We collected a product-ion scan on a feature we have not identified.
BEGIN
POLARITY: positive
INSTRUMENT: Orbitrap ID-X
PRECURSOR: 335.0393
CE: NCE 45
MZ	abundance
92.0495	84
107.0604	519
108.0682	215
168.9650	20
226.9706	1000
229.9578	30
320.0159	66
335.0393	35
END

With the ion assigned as [M+H]+, the free molecule has mass 335.0393 - 1.0073 = 334.0320.
The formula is C15H15BrN2O2 (+1.0 ppm, RDBE 9).
Peak-by-peak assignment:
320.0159 C14H13BrN2O2+, loss of a methyl radical (CH3)
226.9706 C9H8BrO2+, loss of C6H8N2
108.0682 C6H8N2+, loss of C9H8BrO2
107.0604 C6H7N2+, loss of C9H9BrO2
92.0495 C6H6N+, loss of C9H10BrNO2
Our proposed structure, COc1c(C)cc(Br)cc1C(=O)NCc1cccnc1, matches the formula C15H15BrN2O2.
